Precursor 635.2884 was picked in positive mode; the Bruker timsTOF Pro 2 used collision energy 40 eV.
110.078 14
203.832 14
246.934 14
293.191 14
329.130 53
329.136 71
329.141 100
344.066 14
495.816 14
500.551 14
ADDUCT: [2M+Na]+
FORMULA: C18H18N4O
